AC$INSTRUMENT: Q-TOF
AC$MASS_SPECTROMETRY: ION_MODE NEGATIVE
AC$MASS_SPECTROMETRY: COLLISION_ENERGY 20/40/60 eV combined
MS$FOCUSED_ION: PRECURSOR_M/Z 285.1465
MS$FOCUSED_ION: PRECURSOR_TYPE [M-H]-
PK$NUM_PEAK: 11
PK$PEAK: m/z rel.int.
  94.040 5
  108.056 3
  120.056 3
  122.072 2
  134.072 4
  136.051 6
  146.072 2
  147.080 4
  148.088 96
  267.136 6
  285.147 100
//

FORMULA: C14H18N6O
SMILES: c1cnc(NCC2CCC(c3nc(C4CC4)n[nH]3)O2)cn1
NAME: N-{[(2R,5S)-5-(3-cyclopropyl-1H-1,2,4-triazol-5-yl)oxolan-2-yl]methyl}pyrazin-2-amine
